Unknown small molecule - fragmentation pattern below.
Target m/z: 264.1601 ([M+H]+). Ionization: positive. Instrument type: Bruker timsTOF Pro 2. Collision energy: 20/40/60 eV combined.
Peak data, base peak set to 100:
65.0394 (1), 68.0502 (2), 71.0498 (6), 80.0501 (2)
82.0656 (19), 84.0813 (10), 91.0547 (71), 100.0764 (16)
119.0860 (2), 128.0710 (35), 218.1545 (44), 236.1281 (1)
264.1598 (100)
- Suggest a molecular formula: C15H21NO3
- Proposed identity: 2-[3-(3-phenylpropoxy)pyrrolidin-1-yl]acetic acid
- Translate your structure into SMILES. O=C(O)CN1CCC(OCCCc2ccccc2)C1
